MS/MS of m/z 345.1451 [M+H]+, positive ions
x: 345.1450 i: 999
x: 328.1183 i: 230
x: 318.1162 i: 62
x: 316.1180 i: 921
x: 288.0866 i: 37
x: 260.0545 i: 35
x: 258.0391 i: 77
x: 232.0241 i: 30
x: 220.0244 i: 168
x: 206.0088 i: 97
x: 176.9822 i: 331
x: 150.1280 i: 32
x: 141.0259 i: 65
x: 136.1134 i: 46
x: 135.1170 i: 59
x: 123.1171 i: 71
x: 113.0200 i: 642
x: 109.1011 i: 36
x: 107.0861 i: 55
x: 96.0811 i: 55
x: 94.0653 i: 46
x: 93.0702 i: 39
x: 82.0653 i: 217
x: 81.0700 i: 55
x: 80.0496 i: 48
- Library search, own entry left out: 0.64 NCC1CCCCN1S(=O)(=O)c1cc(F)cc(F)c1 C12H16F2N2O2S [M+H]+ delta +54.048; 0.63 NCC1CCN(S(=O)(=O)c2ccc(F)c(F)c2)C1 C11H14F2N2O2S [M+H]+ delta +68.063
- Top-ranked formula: C16H22F2N2O2S
- Count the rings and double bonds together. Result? 6
- What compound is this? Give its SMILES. CC1(C)CNC1C1CCN(S(=O)(=O)c2cc(F)cc(F)c2)CC1
- MS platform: Bruker timsTOF Pro 2
- CE: stepped 20/40/60 eV
- CCS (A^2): 177.7
